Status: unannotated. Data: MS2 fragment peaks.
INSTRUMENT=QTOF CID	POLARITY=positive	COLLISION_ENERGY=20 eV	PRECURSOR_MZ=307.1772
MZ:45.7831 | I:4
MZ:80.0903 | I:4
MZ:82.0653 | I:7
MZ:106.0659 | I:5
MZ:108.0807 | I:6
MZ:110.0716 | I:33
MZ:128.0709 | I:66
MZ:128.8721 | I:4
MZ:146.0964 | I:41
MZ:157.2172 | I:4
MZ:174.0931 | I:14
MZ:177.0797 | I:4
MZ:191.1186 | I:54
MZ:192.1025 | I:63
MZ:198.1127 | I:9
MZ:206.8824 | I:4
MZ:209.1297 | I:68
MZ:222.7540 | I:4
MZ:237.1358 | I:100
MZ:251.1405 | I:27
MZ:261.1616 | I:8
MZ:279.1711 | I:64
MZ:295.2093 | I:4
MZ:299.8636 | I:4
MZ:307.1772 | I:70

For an [M+H]+ ion, the uncharged species has mass 307.1772 - 1.0073 = 306.1699 Da.
Note: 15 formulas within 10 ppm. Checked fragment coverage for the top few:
C15H22N4O3 +2.4 ppm, 94%
C10H23ClN8O +5.2 ppm, 87%
C9H23N8O2P +5.8 ppm, 94%
Equal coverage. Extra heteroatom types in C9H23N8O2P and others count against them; C15H22N4O3 stands (+2.4 ppm, RDBE 7).
MS2 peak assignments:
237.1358 C11H17N4O2+, loss of C4H6O
198.1127 C10H16NO3+, loss of C5H7N3
128.0709 C6H10NO2+, loss of C9H13N3O
110.0716 C5H8N3+, loss of C10H15NO3
82.0653 C5H8N+, loss of C10H15N3O3
Confirmed: CC(C)C(=O)NC1CC(C(=O)O)CC1n1cc(C2CC2)nn1 (C15H22N4O3).
